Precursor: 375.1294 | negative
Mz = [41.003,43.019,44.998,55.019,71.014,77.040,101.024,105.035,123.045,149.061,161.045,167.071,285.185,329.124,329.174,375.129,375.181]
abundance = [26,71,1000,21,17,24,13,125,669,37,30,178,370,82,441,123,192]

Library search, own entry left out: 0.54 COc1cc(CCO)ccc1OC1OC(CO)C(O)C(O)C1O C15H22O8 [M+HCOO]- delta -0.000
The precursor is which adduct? [M+HCOO]-
Candidate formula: C15H22O8
What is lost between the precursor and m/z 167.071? C7H12O7
Degrees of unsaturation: 5
What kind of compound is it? Terpene glycosides
Please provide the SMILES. C1(CO)OC(OC2OC=CC3CC=C(CO)C32)C(O)C(O)C1O
Q: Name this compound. Bartsioside
Natural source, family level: Orobanchaceae
MS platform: Orbitrap ID-X, MSn scans merged into one pseudo-MS2
Energy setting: NCE 15/20/40/60 merged
